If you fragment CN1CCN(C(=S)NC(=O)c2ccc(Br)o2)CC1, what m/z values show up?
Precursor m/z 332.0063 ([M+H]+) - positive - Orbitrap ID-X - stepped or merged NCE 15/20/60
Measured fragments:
332.0062;0.111 = C11H15BrN3O2S+, 172.9233;0.056 = C5H2BrO2+, 143.0634;0.110 = C6H11N2S+, 101.1069;1.000 = C5H13N2+, 99.0914;0.029 = C5H11N2+, 86.0055;0.058 = C3H4NS+, 84.0804;0.041 = C5H10N+, 58.0648;0.119 = C3H8N+
